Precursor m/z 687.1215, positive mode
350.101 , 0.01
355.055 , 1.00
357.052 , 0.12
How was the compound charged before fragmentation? [2M+Na]+. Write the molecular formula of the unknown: C16H16N2O2S2. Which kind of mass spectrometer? Bruker timsTOF Pro 2. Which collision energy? 20 eV. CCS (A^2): 250.6.
